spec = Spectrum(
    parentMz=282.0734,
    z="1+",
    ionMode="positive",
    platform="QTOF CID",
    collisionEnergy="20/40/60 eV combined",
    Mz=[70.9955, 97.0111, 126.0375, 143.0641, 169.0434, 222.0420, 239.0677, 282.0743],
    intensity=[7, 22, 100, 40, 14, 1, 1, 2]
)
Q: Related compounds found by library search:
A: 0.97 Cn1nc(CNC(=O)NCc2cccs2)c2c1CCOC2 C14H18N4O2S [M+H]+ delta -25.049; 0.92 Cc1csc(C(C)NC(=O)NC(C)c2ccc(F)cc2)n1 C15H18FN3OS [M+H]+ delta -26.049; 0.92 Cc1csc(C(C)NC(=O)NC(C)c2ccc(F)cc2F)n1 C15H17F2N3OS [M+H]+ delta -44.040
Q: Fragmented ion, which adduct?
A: [M+H]+
Q: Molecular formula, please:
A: C12H15N3OS2
Q: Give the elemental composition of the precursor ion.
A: C12H16N3OS2+
Q: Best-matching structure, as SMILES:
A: O=C(NCc1ccsc1)NCc1csc(CC)n1
